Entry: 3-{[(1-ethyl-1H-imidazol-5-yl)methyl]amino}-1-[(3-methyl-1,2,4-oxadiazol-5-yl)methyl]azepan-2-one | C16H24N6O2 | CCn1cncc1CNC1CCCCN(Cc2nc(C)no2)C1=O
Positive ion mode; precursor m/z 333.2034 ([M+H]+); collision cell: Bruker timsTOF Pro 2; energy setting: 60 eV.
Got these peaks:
#peak_mz	Relative	label
81.0455	1000	C4H5N2+
109.0767	937	C6H9N2+
97.0770	120	C5H9N2+
96.0816	113	C6H10N+
98.0969	62	C6H12N+
69.0454	33	C3H5N2+
84.0820	21	C5H10N+
Ion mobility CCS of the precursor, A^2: 172.0
